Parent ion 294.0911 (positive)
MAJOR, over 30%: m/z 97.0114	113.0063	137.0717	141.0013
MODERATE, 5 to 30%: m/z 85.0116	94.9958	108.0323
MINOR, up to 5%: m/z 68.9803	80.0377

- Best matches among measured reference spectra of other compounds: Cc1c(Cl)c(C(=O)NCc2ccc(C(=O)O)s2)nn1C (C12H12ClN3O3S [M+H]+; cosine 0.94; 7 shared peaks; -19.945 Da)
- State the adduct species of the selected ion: [M+H]+
- Candidate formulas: C13H15N3O3S (+1.4 ppm), C10H19ClF3NOS (+3.5 ppm), C9H15N3O8 (-7.1 ppm); 43 CHNOPSFCl formulas within 10 ppm
- So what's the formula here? C13H15N3O3S
- Precursor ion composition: C13H16N3O3S+
- What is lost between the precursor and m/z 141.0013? C7H11N3O
- What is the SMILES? CCCc1cc(C(=O)NCc2ccc(C(=O)O)s2)[nH]n1
- Record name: 5-{[(3-propyl-1H-pyrazol-5-yl)formamido]methyl}thiophene-2-carboxylic acid
- Which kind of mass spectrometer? Bruker timsTOF Pro 2
- Which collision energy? 60 eV
- CCS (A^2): 174.2
